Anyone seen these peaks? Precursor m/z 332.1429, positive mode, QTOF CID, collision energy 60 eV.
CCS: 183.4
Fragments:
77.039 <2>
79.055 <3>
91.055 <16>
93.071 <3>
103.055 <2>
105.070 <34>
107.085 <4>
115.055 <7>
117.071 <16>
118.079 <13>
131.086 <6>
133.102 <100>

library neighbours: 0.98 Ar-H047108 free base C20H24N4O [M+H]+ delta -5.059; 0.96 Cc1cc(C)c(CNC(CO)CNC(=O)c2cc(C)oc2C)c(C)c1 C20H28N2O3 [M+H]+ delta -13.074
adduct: [M+H]+
neutral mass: 331.1354
candidate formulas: C9H23ClFN7OS (-0.3 ppm), C17H21N3O2S (+0.5 ppm), C11H21ClF3N5O (-9.2 ppm); 53 CHNOPSFCl formulas within 10 ppm
formula: C17H21N3O2S
fragments: 133.102 C10H13+; 105.070 C8H9+; 91.055 C7H7+
rdbe: 9
groups: lactam, thioether, benzene ring
smiles: Cc1cc(C)c(CSc2nnc(CN3CCCC3=O)o2)c(C)c1
name: 1-[(5-{[(2,4,6-trimethylphenyl)methyl]sulfanyl}-1,3,4-oxadiazol-2-yl)methyl]pyrrolidin-2-one
